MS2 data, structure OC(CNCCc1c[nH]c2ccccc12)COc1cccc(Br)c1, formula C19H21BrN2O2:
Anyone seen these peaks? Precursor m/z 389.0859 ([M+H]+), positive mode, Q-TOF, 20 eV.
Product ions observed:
132.0813 10
144.0813 100
258.0128 29
389.0858 38
CCS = 178.8
